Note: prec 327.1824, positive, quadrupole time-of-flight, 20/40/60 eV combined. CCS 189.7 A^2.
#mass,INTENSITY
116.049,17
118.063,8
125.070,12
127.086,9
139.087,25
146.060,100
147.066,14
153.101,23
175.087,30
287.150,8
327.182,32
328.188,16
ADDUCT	[M+H]+
PRECURSOR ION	C18H23N4O2+
FORMULA	C18H22N4O2
GROUPS	alcohol; tertiary amine; nitrile; benzene ring; pyrrolidine; pyrazole
SMILES	O(CCN1CC(CO)C(c2cnn(C)c2)C1)c1ccc(C#N)cc1
